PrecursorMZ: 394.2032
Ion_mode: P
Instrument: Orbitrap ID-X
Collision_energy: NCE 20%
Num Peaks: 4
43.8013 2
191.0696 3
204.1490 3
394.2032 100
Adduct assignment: [M+H]+
Candidate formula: C22H24FN5O
Proposed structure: Cc1nc(C2CCN(C(=O)c3cc(F)cc4cccnc34)CC2)c2n1CCNC2
